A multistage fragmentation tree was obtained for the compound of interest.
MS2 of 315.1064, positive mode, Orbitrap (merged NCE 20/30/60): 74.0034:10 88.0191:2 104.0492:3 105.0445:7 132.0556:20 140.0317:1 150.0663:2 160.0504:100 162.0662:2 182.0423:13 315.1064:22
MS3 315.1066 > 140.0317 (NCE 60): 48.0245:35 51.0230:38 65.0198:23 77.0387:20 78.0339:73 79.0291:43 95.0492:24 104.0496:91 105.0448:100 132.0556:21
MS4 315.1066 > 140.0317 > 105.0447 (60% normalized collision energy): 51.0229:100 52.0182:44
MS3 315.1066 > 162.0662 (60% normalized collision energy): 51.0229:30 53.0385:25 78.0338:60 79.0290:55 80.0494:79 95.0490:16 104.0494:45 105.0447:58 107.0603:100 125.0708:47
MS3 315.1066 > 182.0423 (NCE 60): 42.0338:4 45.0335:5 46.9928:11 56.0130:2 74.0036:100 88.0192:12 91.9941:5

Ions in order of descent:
C13H14F3N4O2+ -(C9H9N3O)-> C4H5F3NO+
C13H14F3N4O2+ -(C5H6F3NO)-> C8H8N3O+
C13H14F3N4O2+ -(C7H7N3)-> C6H7F3NO2+
Q: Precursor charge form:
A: [M+H]+
Q: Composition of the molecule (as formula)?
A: C13H13F3N4O2
Q: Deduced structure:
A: c1cn2ncc(C(=O)N3CCOC(C(F)(F)F)C3)c2cc1N
